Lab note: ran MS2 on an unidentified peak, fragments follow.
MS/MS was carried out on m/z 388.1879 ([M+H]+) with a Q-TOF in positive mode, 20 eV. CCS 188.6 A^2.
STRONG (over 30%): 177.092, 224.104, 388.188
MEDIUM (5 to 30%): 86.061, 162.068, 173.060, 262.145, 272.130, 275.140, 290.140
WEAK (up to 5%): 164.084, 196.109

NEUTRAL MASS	387.1794
FORMULA	C20H25N3O5
SMILES	CC=Cc1ccc(OCC(=O)N2CC(O)CC2c2nnc(CC)o2)c(OC)c1
